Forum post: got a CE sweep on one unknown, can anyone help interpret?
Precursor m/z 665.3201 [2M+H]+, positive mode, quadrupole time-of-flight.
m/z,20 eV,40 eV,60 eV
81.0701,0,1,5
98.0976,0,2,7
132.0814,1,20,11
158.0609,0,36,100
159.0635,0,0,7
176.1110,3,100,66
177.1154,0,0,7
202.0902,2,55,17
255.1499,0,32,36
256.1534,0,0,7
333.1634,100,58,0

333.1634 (C18H25N2O2S+) rules the low-energy spectrum, and 158.0609 (C10H8NO+) rules the high-energy one.
- Write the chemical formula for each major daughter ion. 333.1634 C18H25N2O2S+; 255.1499 C16H19N2O+; 202.0902 C9H16NO2S+; 176.1110 C8H18NOS+; 158.0609 C10H8NO+; 132.0814 C9H10N+
- Deduce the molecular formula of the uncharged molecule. C18H24N2O2S
- Structure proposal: CCS(=O)C1CCCC(NC(=O)c2c(C)[nH]c3ccccc23)C1
